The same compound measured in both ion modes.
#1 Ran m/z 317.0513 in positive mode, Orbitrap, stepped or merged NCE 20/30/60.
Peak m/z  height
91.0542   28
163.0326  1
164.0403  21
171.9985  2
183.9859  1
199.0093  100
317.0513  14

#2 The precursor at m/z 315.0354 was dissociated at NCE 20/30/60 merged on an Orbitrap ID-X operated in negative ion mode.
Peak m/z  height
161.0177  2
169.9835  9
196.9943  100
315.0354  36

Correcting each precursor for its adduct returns 316.0440 from 317.0513 as [M+H]+, 316.0427 from 315.0354 as [M-H]-.
{"formula": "C16H13ClN2OS", "fragments": "from the [M-H]- precursor, 196.9943 C8H6ClN2S-, 169.9835 C7H5ClNS-", "smiles": "Cc1cc2sc(NC(=O)Cc3ccccc3)nc2cc1Cl"}
